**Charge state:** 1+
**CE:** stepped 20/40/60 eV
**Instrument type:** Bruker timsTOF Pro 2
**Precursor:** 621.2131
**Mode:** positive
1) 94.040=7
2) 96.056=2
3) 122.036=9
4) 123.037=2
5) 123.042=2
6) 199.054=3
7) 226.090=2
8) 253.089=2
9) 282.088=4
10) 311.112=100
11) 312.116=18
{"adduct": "[2M+H]+", "formula": "C14H13F3N4O", "fragments": "311.112 C14H14F3N4O+; 94.040 C4H4N3+", "smiles": "Nc1nccnc1C(=O)Nc1ccccc1CCC(F)(F)F", "name": "3-amino-N-[2-(3,3,3-trifluoropropyl)phenyl]pyrazine-2-carboxamide"}
